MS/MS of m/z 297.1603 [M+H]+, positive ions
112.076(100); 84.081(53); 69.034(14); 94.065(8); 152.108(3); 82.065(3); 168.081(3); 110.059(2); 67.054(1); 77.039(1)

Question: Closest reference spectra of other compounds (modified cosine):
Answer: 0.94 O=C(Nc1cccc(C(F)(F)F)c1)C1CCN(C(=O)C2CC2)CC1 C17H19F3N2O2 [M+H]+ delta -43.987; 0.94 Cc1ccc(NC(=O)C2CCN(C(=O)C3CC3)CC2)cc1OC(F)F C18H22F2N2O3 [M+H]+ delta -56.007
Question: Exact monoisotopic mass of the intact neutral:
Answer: 296.1525
Question: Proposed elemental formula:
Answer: C18H20N2O2
Question: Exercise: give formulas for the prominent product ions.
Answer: 152.108 C9H14NO+; 112.076 C6H10NO+; 94.065 C6H8N+; 84.081 C5H10N+; 69.034 C4H5O+
Question: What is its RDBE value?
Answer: 10
Question: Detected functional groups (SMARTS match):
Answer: amide; benzene ring; piperidine; alkyne
Question: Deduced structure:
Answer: C#Cc1cccc(NC(=O)C2CCN(C(=O)C3CC3)CC2)c1
Question: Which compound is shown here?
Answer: 1-cyclopropanecarbonyl-N-(3-ethynylphenyl)piperidine-4-carboxamide
Question: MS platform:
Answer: Bruker timsTOF Pro 2
Question: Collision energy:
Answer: 40 eV
Question: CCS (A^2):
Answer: 176.4
